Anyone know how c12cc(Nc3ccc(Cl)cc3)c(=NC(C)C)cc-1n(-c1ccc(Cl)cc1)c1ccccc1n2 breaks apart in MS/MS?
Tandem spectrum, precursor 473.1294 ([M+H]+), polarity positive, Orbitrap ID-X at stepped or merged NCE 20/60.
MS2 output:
**TALL, over 30%** 182.0382 / 224.0853 / 294.0794 / 431.0825 / 473.1295
**MEDIUM, 5 to 30%** 133.0633 / 181.0302 / 278.0604 / 304.0639 / 395.1061 / 429.0675
